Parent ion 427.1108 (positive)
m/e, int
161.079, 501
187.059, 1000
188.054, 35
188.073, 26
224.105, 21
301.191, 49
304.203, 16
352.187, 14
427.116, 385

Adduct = [M+Na]+
Neutral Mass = 404.1231
Formula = C18H18F2N6OS
Precursor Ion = C18H18F2N6NaOS+
Smiles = Cc1nc(NC(=O)NCc2nnc3n2CCC3)sc1Cc1ccc(F)cc1F
Instrument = Bruker timsTOF Pro 2
Collision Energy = 20 eV
Ccs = 209.5
